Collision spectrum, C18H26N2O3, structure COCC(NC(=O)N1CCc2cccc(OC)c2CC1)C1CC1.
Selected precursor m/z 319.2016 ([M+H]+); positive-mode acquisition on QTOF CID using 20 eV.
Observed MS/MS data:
m/z (Th)	Int.	Ion
161.097	10	C11H13O+
162.093	6	C10H12NO+
178.123	17	C11H16NO+
204.103	100	C12H14NO2+
221.129	71	C12H17N2O2+
287.176	11	C17H23N2O2+
319.202	61	C18H27N2O3+
Collision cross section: 171.7
